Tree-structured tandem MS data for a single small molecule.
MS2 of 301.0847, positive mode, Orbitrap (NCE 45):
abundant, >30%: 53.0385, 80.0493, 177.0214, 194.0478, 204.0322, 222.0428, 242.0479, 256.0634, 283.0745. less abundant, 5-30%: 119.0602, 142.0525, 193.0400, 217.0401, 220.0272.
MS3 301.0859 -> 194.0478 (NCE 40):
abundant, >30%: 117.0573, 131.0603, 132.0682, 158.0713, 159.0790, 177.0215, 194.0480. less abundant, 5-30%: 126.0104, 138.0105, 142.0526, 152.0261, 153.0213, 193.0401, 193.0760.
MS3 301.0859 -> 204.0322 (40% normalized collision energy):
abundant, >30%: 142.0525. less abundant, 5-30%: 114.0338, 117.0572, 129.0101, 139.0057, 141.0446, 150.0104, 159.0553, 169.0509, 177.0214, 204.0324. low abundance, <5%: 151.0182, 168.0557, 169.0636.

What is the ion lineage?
C15H14ClN4O+ -(C6H5NO)-> C9H9ClN3+
C15H14ClN4O+ -(C5H7NO)-> C10H7ClN3+
1. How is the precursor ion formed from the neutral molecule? [M+H]+
2. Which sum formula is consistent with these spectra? C15H13ClN4O
3. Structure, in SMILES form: N#CC1(CC(=O)Nc2ccn(-c3ccccc3Cl)n2)CC1
